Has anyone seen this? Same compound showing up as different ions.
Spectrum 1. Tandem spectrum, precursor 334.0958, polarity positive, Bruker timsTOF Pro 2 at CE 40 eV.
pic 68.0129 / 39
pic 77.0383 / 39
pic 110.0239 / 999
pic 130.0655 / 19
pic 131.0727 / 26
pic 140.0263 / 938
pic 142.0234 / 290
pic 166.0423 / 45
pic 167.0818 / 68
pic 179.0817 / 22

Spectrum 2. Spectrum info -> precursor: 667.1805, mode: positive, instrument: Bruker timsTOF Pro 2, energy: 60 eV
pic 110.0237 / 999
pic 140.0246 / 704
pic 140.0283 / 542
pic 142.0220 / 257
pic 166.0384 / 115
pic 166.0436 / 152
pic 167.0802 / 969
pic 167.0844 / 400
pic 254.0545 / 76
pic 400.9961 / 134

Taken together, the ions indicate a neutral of 333.0885 from 334.0958 as [M+H]+, 333.0866 from 667.1805 as [2M+H]+.
formula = C16H16ClN3O3
fragments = from the [M+H]+ precursor, 167.0818 C8H11N2O2+; 166.0423 C9H9ClN+; 140.0263 C7H7ClN+; 110.0239 C5H4NO2+; 68.0129 C3H2NO+
smiles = C(=O)(c1ncoc1C)N(C)C1CCN(c2ccccc2Cl)C1=O
